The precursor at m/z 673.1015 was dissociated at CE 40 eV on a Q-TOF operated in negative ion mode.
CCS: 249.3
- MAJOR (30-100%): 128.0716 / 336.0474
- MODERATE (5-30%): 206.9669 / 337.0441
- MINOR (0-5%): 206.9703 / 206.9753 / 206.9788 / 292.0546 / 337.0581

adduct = [2M-H]-
formula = C16H16ClNO3S
fragments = 336.0474 C16H15ClNO3S-, 128.0716 C6H10NO2-
smiles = O=C(O)C1CCN(C(=O)Cc2csc3ccc(Cl)cc23)CC1
